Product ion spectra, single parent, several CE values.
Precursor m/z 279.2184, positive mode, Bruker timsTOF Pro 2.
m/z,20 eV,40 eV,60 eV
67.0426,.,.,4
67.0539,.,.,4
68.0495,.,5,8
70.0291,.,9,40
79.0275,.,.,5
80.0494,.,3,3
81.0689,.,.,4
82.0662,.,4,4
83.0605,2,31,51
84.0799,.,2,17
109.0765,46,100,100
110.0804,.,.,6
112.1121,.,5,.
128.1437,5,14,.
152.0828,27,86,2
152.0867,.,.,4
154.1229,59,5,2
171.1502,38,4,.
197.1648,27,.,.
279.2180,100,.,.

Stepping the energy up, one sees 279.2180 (C15H27N4O+) lose its lead to 109.0765 (C6H9N2+).
Q: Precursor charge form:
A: [M+H]+
Q: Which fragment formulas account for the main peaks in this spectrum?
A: 197.1648 C11H21N2O+, 171.1502 C9H19N2O+, 154.1229 C9H16NO+, 152.0828 C7H10N3O+, 128.1437 C8H18N+, 109.0765 C6H9N2+, 84.0799 C5H10N+, 83.0605 C4H7N2+
Q: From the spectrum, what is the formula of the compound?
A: C15H26N4O
Q: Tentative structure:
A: CC(NC(=O)N1CCCC(C)(C)CC1)c1cnn(C)c1
